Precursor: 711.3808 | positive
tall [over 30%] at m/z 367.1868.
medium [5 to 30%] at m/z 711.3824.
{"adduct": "[2M+Na]+", "formula": "C17H24N6O2", "instrument": "Bruker timsTOF Pro 2", "collision_energy": "20 eV", "ccs": "248.6"}
